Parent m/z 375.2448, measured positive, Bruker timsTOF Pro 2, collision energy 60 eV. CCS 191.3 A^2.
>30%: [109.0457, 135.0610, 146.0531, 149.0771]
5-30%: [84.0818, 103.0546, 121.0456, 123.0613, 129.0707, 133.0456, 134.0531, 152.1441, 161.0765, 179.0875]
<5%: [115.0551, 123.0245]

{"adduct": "[M+H]+", "formula": "C22H31FN2O2", "smiles": "O=C(NC1CCN(C2CCCC2)CC1)C1(c2cccc(F)c2)CCOCC1", "name": "N-(1-cyclopentylpiperidin-4-yl)-4-(3-fluorophenyl)oxane-4-carboxamide"}
